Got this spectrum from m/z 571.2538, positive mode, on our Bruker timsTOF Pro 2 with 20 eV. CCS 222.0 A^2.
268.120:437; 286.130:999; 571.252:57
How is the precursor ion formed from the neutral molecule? [2M+H]+
Which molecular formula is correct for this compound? C14H15N5O2
Major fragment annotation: 286.130 C14H16N5O2+; 268.120 C14H14N5O+
Functional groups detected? amide; lactam; benzene ring
SMILES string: O=C1CCCC(CNC(=O)c2nnc3ccccc3n2)N1
Which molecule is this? N-[(6-oxopiperidin-2-yl)methyl]-1,2,4-benzotriazine-3-carboxamide
